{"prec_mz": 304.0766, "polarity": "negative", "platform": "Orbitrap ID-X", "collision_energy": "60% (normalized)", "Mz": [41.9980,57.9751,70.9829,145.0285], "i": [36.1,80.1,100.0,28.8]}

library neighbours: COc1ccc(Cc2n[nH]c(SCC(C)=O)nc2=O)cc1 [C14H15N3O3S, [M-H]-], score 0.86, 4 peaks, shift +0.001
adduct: [M-H]-
candidate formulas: C14H15N3O3S (+1.5 ppm), C19H12FNO2 (-4.4 ppm), C8H16N7O2PS (+4.9 ppm); 29 CHNOPSFCl formulas within 5 ppm
formula: C14H15N3O3S
fragments: 70.9829 C2HNS-, 57.9751 CNS-, 41.9980 CNO-
smiles: O=C(CSc1ccc(-c2ccco2)nn1)N1CCOCC1
